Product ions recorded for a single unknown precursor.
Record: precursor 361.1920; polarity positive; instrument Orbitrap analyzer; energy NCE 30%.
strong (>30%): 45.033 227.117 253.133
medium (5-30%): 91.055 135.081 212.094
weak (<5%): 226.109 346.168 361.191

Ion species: [M+H]+. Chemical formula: C20H25FN2O3. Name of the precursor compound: Flobetapir. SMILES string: CNc1ccc(C=Cc2ccc(OCCOCCOCCF)nc2)cc1.
